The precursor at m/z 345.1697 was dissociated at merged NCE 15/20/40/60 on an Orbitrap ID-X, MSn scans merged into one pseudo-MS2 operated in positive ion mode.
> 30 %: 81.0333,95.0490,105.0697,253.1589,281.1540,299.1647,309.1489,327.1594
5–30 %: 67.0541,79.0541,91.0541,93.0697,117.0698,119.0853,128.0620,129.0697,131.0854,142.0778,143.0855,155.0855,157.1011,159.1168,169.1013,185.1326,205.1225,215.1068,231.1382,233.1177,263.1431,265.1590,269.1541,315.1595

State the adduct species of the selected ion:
[M+H-H2O]+
Give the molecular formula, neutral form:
C20H26O6
What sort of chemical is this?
Terpene lactones
SMILES:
CC1CC(O)C2(CO)C(CO)=CCCC2C12CC(c1ccoc1)OC2=O
Genus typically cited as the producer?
Teucrium
